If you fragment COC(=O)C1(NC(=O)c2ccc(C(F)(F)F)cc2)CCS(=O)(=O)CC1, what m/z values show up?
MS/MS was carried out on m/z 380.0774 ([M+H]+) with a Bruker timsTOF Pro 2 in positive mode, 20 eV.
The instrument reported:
above 30% of base peak: 173.021 [C8H4F3O+], 348.052 [C14H13F3NO4S+] | 5-30%: 320.057 [C13H13F3NO3S+], 380.078 [C15H17F3NO5S+] | below 5%: 131.017, 254.079 [C13H11F3NO+]
CCS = 194.8
